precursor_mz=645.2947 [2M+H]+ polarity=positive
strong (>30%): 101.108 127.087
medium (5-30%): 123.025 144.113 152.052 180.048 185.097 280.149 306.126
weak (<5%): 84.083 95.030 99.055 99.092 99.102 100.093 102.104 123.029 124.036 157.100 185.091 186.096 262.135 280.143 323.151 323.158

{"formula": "C15H19FN4O3", "fragments": "144.113 C6H14N3O+; 127.087 C6H11N2O+; 101.108 C5H13N2+", "groups": "amide, urea, benzene ring, aryl fluoride", "smiles": "C1CN(C(=O)CNC(=O)c2cccc(F)c2)CCCN1C(N)=O", "instrument": "Bruker timsTOF Pro 2", "collision_energy": "60 eV", "ccs": "230.9"}
